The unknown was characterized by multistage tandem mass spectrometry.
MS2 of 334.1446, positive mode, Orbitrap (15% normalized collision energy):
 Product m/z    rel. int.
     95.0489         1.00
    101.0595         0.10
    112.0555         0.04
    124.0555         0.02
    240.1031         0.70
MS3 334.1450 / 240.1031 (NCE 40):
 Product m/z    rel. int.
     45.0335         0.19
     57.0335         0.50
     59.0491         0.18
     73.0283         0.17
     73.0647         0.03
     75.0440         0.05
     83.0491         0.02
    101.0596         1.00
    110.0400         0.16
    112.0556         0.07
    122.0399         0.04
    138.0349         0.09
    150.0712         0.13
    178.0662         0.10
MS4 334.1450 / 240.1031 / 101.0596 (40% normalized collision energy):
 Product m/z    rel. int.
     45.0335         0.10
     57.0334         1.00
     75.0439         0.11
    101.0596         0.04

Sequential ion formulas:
C18H21FNO4+, minus C6H6O gives C12H15FNO3+, minus C7H6FNO gives C5H9O2+
{"adduct": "[M+H]+", "formula": "C18H20FNO4", "smiles": "Cc1ccc(CN(C(=O)C2OCCOC2C)c2ccc(F)cc2)o1"}
